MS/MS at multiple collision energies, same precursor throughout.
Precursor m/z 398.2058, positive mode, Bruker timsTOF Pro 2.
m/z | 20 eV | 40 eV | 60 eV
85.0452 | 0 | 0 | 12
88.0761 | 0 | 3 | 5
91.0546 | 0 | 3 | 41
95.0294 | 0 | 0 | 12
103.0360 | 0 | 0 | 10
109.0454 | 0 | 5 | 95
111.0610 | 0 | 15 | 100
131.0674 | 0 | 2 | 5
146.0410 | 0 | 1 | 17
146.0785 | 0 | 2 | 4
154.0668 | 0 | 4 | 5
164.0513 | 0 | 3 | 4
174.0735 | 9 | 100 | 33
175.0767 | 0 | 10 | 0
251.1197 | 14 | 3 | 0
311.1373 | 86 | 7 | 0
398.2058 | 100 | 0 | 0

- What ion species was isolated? [M+H]+
- Composition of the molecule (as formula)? C20H26F3N3O2
- Library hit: 1,1-difluoro-N-[2-(2-fluorophenyl)-2-(morpholin-4-yl)ethyl]-6-azaspiro[2.5]octane-6-carboxamide
- Any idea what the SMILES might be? O=C(NCC(c1ccccc1F)N1CCOCC1)N1CCC2(CC1)CC2(F)F
